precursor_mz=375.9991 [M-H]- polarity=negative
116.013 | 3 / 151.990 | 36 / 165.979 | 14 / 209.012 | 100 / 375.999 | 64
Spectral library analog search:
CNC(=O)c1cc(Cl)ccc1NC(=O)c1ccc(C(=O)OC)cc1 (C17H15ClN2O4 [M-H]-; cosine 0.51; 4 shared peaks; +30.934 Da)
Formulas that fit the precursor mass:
C16H12ClN3O2S2 (+1.1 ppm), C13H8Cl2F3N5O (+1.5 ppm), C12H5FN7O5P (-2.7 ppm), C9H14ClF5NO3PS (+6.1 ppm), C9H12ClF3N5O2PS (-6.9 ppm); 171 CHNOPSFCl formulas within 10 ppm
Formula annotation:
C16H12ClN3O2S2
Enter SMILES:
CNC(=O)c1ccc(NC(=O)c2cnc(-c3ccsc3)s2)c(Cl)c1
Instrument:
Bruker timsTOF Pro 2
Energy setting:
20/40/60 eV combined
Collision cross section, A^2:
190.4
